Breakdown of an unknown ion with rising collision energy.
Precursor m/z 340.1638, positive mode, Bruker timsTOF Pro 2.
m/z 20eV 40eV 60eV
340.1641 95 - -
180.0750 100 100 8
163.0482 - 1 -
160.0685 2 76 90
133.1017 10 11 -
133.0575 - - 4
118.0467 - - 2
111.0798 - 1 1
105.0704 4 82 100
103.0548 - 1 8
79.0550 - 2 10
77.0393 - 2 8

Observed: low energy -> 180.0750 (C6H9F3N3+) base peak; high energy -> 105.0704 (C8H9+) base peak.
Name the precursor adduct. [M+H]+
Peak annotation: 180.0750 C6H9F3N3+, 160.0685 C6H8F2N3+, 133.1017 C10H13+, 105.0704 C8H9+
Which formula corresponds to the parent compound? C17H20F3N3O
Propose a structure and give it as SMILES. C(c1ccc(C)cc1)C(C)C(=O)Nc1c(C)c(C(F)(F)F)nn1C
Assigned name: N-[1,4-dimethyl-3-(trifluoromethyl)-1H-pyrazol-5-yl]-2-methyl-3-(4-methylphenyl)propanamide
